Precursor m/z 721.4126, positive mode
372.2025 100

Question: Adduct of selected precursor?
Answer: [2M+Na]+
Question: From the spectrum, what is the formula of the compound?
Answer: C17H27N5O3
Question: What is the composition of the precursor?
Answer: C34H54N10NaO6+
Question: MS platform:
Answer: Bruker timsTOF Pro 2
Question: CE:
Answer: 40 eV
Question: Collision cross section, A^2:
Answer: 262.1
